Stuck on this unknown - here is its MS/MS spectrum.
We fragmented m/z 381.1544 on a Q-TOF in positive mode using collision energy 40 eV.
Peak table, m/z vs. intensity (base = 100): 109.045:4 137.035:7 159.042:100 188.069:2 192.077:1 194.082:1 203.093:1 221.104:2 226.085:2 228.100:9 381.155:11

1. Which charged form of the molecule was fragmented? [M+H]+
2. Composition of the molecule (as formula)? C18H19F3N4O2
3. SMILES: n1(C)nc(C(=O)NC2CCN(Cc3ccc(C(F)(F)F)cc3)C2)ccc1=O
